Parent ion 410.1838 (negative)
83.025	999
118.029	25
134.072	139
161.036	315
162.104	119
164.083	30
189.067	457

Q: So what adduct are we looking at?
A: [M-H]-
Q: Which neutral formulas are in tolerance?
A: C21H25N5O4 (+1.0 ppm), C14H27F6N5S (+4.7 ppm), C18H35ClFN3S2 (-8.3 ppm), C17H29N7OS2 (+8.7 ppm); 89 CHNOPSFCl formulas within 10 ppm
Q: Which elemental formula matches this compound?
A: C21H25N5O4
Q: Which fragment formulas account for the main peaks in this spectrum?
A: 189.067 C10H9N2O2-, 161.036 C8H5N2O2-, 83.025 C3H3N2O-
Q: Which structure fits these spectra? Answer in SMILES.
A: CCn1c(=O)c2ccccc2n(CC(=O)NC2(c3noc(C)n3)CCCCC2)c1=O
Q: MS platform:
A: Bruker timsTOF Pro 2
Q: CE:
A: 60 eV
Q: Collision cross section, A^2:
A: 195.9
